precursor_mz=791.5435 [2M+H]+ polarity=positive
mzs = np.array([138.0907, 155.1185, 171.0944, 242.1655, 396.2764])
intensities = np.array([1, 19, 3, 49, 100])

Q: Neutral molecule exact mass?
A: 395.2685
Q: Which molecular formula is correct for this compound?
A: C23H33N5O
Q: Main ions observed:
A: 396.2764 C23H34N5O+, 242.1655 C15H20N3+, 155.1185 C8H15N2O+
Q: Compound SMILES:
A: CC1(C)Cc2c(cnn2-c2ccccc2)CN(C(=O)NCCC2CCC(N)C2)C1
Q: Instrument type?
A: Bruker timsTOF Pro 2
Q: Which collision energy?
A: stepped 20/40/60 eV
Q: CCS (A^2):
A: 283.8
